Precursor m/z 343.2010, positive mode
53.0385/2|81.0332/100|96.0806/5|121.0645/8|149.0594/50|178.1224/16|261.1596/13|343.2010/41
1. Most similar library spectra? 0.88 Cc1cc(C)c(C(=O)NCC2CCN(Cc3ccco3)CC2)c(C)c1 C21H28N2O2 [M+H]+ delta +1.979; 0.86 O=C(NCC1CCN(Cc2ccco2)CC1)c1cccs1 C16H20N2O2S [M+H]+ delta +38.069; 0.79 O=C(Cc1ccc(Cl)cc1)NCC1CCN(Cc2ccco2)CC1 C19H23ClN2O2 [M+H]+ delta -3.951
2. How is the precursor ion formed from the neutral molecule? [M+H]+
3. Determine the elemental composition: C20H26N2O3
4. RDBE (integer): 9
5. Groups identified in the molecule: amide, tertiary amine, benzene ring, piperidine, furan
6. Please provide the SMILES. CCOc1ccccc1C(=O)NCC1CCN(Cc2ccco2)CC1
7. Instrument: Orbitrap ID-X
8. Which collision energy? 30% (normalized)
